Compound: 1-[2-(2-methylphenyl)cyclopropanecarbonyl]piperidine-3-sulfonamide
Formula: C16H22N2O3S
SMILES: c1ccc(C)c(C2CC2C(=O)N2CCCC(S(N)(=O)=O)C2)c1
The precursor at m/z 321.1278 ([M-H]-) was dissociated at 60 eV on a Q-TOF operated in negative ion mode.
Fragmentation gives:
61.971 46 NOS-
63.963 26 O2S-
78.973 51 HNO2S-
79.982 100 H2NO2S-
